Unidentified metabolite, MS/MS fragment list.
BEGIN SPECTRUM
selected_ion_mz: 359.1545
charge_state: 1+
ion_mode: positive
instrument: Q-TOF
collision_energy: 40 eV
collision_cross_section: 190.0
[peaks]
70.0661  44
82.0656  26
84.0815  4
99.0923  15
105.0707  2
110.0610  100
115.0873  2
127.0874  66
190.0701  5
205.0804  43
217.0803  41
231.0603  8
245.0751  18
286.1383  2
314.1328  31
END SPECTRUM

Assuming [M+H]+, subtracting the adduct gives 359.1545 - 1.0073 = 358.1472 Da for the neutral.
formula_candidates=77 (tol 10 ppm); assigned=C18H22N4O2S; error=+2.4 ppm; rdbe=10
Going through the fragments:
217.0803 C12H13N2S+, loss of C6H10N2O2
205.0804 C11H13N2S+, loss of C7H10N2O2
127.0874 C6H11N2O+, loss of C12H12N2OS
110.0610 C6H8NO+, loss of C12H15N3OS
70.0661 C4H8N+, loss of C14H15N3O2S; pyrrolinium (proline/pyrrolidine immonium)
Fragments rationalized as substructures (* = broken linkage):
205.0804 *Nc1ncc(Cc2cccc(C)c2)s1
127.0874 *CN1CCCC1C(N)=O
70.0661 *C1CCCN1*
Final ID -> Cc1cccc(Cc2cnc(NC(=O)CN3CCCC3C(N)=O)s2)c1 | C18H22N4O2S
FYI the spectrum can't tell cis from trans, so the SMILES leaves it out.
